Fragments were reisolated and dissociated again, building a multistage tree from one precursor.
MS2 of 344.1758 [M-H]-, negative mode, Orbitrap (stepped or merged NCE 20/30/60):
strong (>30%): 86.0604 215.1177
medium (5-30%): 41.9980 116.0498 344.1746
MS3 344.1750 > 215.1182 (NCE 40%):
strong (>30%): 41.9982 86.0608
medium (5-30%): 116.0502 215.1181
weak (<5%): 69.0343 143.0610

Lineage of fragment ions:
C22H22N3O- -(C9H7N)-> C13H15N2O-
FORMULA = C22H23N3O
SMILES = c1ccc(CN(Cc2cccc3[nH]ccc23)C(=O)CCC)c2cc[nH]c12
